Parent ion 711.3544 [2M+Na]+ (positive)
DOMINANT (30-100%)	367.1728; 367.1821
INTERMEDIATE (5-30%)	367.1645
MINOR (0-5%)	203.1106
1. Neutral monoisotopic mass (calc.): 344.1824
2. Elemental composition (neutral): C16H23F3N4O
3. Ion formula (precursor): C32H46F6N8NaO2+
4. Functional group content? amide, tertiary amine, pyridine, piperazine, trifluoromethyl
5. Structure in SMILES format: CN(C)c1ccnc(C(=O)N2CCN(CC(F)(F)F)CC2(C)C)c1
6. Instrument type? Bruker timsTOF Pro 2
7. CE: 60 eV
8. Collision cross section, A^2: 277.7
